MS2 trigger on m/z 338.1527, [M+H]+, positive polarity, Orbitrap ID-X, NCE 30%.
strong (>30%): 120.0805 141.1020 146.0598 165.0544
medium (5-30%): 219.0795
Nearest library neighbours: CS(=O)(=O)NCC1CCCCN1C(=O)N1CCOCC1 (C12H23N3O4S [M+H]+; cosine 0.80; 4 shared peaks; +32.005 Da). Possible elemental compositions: C14H25FNO5P (0.0 ppm), C15H25ClFNO4 (-0.6 ppm), C16H23N3O3S (-1.7 ppm); 23 CHNOPSFCl formulas within 5 ppm. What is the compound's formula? C16H23N3O3S. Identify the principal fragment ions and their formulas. 146.0598 C9H8NO+, 141.1020 C7H13N2O+, 120.0805 C8H10N+. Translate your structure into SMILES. CS(=O)(=O)NCC1CCCCN1C(=O)N1CCc2ccccc21.
